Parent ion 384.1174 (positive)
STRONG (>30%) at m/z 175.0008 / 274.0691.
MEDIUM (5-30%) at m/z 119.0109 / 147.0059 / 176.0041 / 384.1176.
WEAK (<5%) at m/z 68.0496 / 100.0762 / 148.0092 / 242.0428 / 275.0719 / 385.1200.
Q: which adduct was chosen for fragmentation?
[M+H]+
Formula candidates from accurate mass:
C17H16F3N3O4 (+2.2 ppm), C12H17ClF3N7O2 (+4.4 ppm), C15H24F2NO4PS (-8.0 ppm), C10H21F3N3O7P (+8.4 ppm); 134 CHNOPSFCl formulas within 10 ppm
Neutral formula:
C17H16F3N3O4
For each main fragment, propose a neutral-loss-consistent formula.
274.0691 C12H11F3NO3+; 175.0008 C7H2F3O2+; 147.0059 C6H2F3O+; 119.0109 C5H2F3+
Detected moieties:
amide, phenol, methoxy, benzene ring, pyrrolidine, aryl fluoride
Proposed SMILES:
COC1CC(c2nc(C3CC3)no2)N(C(=O)c2cc(F)c(F)c(O)c2F)C1
Instrument:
Bruker timsTOF Pro 2
Energy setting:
20/40/60 eV combined
Collision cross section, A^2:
184.8
